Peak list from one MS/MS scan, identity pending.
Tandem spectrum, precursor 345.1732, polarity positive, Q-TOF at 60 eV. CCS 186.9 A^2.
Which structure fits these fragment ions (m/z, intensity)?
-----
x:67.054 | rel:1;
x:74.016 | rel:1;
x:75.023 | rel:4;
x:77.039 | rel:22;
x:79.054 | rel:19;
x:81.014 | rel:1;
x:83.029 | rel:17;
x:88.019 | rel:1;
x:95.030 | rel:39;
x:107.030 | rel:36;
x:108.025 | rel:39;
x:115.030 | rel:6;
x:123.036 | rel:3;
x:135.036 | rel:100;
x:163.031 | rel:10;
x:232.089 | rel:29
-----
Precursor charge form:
[M+H]+
Monoisotopic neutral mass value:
344.1649
Which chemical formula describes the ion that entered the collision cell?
C18H22FN4O2+
Label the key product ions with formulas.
232.089 C12H11FN3O+, 95.030 C6H4F+, 79.054 C6H7+, 77.039 C6H5+, 75.023 C6H3+
Label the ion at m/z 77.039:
C6H5+
Fragment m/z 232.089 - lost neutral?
C6H11NO
Diagnostic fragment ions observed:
77.039 = phenyl
Formula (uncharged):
C18H21FN4O2
DBE:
10
Groups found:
amide, alcohol, benzene ring, aryl fluoride
Annotated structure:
CC(C)c1nc(C(=O)NC2C=CC(CO)C2)nn1-c1cccc(F)c1
